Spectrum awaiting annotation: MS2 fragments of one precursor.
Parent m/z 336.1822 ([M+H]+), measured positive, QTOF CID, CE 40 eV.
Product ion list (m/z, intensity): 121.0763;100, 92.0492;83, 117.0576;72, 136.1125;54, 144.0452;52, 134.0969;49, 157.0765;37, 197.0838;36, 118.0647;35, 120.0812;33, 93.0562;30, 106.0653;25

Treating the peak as [M+H]+ leaves a neutral of 336.1822 - 1.0073 = 335.1749 Da.
Mass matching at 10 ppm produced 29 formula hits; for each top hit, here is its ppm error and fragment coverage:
C19H21N5O +0.9 ppm, 100%
C16H22FN5O2 -2.5 ppm, 100%
C17H26N3O2P -4.0 ppm, 100%
C18H26ClN3O -4.5 ppm, 100%
C16H25N5OS -9.1 ppm, 94%
Coverage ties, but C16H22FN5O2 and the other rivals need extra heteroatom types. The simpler C19H21N5O is right (+0.9 ppm; RDBE 12).
What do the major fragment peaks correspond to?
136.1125 C9H14N+, loss of C10H8N4O
134.0969 C9H12N+, loss of C10H10N4O
121.0763 C7H9N2+, loss of C12H13N3O
117.0576 C8H7N+, loss of C11H15N4O
92.0492 C6H6N+, loss of C13H16N4O
Structural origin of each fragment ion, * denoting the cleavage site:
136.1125 *C(c1cccnc1)C(C)C
134.0969 *C(c1cccnc1)C(C)C
121.0763 *C(c1cccnc1)N(*)C
92.0492 *C(*)c1cccnc1
Formula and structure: C19H21N5O; CC(C)C(c1cccnc1)N(C)C(=O)c1cccc(-n2ccnn2)c1
Can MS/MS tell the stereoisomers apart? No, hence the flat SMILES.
